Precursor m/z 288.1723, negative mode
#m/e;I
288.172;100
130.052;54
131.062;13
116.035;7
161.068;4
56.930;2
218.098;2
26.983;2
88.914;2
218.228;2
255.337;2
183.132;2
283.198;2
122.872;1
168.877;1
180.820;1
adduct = [M-H]-
formula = C16H23N3O2
smiles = Cc1c(C(=O)NC(CO)CC(C)(C)C)ccc2cncn12
name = N-(1-hydroxy-4,4-dimethylpentan-2-yl)-5-methylimidazo[1,5-a]pyridine-6-carboxamide
instrument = Bruker timsTOF Pro 2
collision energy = 20/40/60 eV combined
ccs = 182.7
